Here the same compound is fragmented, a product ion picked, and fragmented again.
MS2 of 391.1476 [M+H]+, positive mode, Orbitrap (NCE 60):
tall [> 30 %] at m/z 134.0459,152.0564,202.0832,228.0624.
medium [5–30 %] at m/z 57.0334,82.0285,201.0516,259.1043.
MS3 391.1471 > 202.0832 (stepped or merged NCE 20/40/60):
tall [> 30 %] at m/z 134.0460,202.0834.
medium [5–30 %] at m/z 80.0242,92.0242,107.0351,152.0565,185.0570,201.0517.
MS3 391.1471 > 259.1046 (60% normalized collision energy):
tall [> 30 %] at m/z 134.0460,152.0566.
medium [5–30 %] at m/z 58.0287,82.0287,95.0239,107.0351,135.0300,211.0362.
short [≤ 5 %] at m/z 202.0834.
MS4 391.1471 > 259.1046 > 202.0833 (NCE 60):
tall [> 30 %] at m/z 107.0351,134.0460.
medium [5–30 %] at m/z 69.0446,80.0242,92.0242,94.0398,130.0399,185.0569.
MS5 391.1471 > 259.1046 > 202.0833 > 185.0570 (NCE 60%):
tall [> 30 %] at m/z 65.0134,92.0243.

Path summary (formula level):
C15H19N8O5+ -(C7H11NO5)-> C8H8N7+
C15H19N8O5+ -(C5H8O4)-> C10H11N8O+ -(C2H3NO)-> C8H8N7+ -(H3N)-> C8H5N6+
Question: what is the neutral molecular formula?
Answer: C15H18N8O5
Question: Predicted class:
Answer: Nucleosides, nucleotides, and analogues > Purine nucleosides
Question: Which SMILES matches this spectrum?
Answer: CNC(=O)c1cnn(-c2nc(N)c3ncn(C4OC(CO)C(O)C4O)c3n2)c1
Question: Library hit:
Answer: Regadenoson
